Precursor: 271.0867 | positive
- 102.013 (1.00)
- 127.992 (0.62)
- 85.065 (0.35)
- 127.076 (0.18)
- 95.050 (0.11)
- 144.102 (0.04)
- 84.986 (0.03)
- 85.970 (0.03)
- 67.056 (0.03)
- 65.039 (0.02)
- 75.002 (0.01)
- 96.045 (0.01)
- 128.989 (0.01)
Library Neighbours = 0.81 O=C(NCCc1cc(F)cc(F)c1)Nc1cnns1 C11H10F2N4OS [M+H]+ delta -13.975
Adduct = [M+H]+
Neutral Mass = 270.0787
Formula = C10H14N4O3S
Fragments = 127.992 C3H2N3OS+, 127.076 C7H11O2+, 102.013 C2H4N3S+, 95.050 C6H7O+, 85.065 C5H9O+
Smiles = COC(=O)CC1(NC(=O)Nc2nncs2)CCC1
Name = methyl 2-(1-{[(1,3,4-thiadiazol-2-yl)carbamoyl]amino}cyclobutyl)acetate
Instrument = Bruker timsTOF Pro 2
Collision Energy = 40 eV
Ccs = 227.9
